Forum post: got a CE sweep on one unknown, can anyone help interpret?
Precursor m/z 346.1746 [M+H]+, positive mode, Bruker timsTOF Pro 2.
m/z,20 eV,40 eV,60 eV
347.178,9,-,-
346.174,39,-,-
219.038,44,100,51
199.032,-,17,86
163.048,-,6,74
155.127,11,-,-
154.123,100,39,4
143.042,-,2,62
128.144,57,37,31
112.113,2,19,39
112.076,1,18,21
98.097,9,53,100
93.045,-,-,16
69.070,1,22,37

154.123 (C9H16NO+) dominates at low energy and 98.097 (C6H12N+) at high energy.
Q: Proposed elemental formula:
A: C16H22F3N3O2
Q: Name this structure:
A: 3,3,4-trimethyl-N-[2-oxo-1-(2,2,2-trifluoroethyl)-1,2-dihydropyridin-3-yl]piperidine-1-carboxamide
Q: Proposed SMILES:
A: CC1CCN(C(=O)Nc2cccn(CC(F)(F)F)c2=O)CC1(C)C
